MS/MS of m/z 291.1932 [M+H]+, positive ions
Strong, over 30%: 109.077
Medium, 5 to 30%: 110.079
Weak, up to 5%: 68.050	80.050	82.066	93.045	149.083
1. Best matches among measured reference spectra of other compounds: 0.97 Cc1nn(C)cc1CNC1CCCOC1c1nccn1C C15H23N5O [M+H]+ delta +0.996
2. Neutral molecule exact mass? 290.1855
3. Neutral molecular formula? C14H22N6O
4. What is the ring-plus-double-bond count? 7
5. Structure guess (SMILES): COC1CC(c2nc(C)n[nH]2)N(Cc2cnn(C)c2C)C1
6. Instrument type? Bruker timsTOF Pro 2
7. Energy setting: 60 eV
8. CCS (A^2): 167.3
